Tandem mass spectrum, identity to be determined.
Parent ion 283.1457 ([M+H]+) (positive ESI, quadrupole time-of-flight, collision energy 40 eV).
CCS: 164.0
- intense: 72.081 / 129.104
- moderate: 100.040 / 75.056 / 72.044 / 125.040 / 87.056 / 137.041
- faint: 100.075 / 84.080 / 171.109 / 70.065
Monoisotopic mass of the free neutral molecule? 282.1380. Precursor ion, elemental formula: C14H20FN2O3+. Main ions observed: 137.041 C8H6FO+, 129.104 C6H13N2O+, 125.040 C7H6FO+, 100.040 C4H6NO2+, 87.056 C3H7N2O+, 75.056 C2H7N2O+, 72.081 C4H10N+, 72.044 C3H6NO+. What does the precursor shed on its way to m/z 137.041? C6H14N2O2. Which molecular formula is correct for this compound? C14H19FN2O3. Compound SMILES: CCC(CNC(=O)CNC(C)=O)Oc1cccc(F)c1.
